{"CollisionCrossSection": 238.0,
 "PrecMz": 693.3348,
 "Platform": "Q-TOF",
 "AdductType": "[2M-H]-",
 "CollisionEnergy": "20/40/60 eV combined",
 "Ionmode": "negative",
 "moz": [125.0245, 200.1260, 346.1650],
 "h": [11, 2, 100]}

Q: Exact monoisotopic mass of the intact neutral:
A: 347.1708
Q: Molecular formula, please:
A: C17H24F3NO3
Q: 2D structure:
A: O=C(CC1(C(=O)O)CC1)N1CC(C2CCCCC2)CC1C(F)(F)F
